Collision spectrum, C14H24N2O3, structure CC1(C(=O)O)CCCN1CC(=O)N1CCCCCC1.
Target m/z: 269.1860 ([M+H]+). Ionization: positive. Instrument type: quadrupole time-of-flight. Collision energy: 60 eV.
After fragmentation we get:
strong (>30%): 84.081 [C5H10N+] 96.081 [C6H10N+] 114.092 [C6H12NO+]
medium (5-30%): 81.057 [C5H7N+] 98.097 [C6H12N+] 142.087 [C7H12NO2+]
weak (<5%): 67.054 [C5H7+] 68.050 [C4H6N+] 77.038 [C6H5+] 80.050 [C5H6N+] 82.065 [C5H8N+] 85.065 [C5H9O+] 94.066 [C6H8N+] 95.049 [C6H7O+] 124.077 [C7H10NO+]
